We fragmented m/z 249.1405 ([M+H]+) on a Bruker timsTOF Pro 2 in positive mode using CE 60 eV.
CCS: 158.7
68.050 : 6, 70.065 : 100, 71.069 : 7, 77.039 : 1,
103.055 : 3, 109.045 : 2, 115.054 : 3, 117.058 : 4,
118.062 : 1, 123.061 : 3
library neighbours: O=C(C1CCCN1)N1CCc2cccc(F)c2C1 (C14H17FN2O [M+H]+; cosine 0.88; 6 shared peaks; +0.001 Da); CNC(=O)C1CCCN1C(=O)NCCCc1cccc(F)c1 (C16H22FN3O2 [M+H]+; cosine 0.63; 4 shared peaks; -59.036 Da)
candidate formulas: C14H17FN2O (+3.0 ppm), C12H22FO2P (-3.7 ppm), C13H22ClFO (-4.4 ppm); 9 CHNOPSFCl formulas within 10 ppm
formula: C14H17FN2O
fragments: 117.058 C8H7N+, 70.065 C4H8N+, 68.050 C4H6N+
groups: amide; secondary amine; benzene ring; pyrrolidine; aryl fluoride
smiles: O=C(C1CCCN1)N1CCc2cc(F)ccc2C1
